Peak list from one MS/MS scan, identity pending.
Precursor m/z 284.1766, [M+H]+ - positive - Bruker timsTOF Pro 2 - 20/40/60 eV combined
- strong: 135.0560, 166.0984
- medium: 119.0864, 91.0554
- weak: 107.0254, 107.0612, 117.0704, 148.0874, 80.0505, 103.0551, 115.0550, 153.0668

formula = C17H21N3O
smiles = Cc1ccccc1C(C)N(C)C(=O)c1cn2c(n1)CCC2
